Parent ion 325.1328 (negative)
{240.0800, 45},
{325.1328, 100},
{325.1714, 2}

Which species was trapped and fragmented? [M-H]-. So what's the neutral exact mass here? 326.1413. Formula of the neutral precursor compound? C14H22N4O3S. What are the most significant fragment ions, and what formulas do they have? 240.0800 C10H14N3O2S-. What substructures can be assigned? sulfonamide, urea, pyridine, piperidine. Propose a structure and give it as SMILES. CC(C)NC(=O)NS(=O)(=O)c1cnccc1N1CCCCC1. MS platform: Orbitrap ID-X. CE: 20% (normalized).
